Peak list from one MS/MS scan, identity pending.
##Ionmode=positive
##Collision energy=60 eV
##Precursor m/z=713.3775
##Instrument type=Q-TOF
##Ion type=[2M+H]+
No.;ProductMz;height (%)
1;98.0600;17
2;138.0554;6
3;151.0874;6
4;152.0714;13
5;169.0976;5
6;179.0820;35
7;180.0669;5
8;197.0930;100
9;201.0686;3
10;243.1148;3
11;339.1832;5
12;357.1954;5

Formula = C19H24N4O3
Smiles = CC(C)c1ccc(-c2noc(CCC(=O)NC3CCC(=O)NC3)n2)cc1
Name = N-(6-oxopiperidin-3-yl)-3-{3-[4-(propan-2-yl)phenyl]-1,2,4-oxadiazol-5-yl}propanamide
